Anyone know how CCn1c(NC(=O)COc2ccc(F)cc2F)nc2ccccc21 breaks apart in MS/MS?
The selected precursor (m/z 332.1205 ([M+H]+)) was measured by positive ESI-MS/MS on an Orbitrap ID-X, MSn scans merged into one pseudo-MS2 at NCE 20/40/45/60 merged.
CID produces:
M/Z	Rel. Int.	label
79.042	0.17
105.045	0.24
106.052	0.24
119.060	0.16	C7H7N2+
133.063	1.00	C7H7N3+
146.071	0.11	C8H8N3+
160.050	0.32	C8H6N3O+
161.095	0.32	C9H11N3+
174.103	0.33	C10H12N3+
188.082	0.50	C10H10N3O+
203.105	0.11	C11H13N3O+
332.121	0.78	C17H16F2N3O2+
